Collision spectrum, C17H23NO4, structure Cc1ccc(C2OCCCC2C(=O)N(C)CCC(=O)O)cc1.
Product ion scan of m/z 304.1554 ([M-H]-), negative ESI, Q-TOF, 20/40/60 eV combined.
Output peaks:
304.157|24 C17H22NO4-; 232.133|100 C14H18NO2-;
133.065|30 C9H9O-; 112.077|16 C6H10NO-
CCS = 184.9
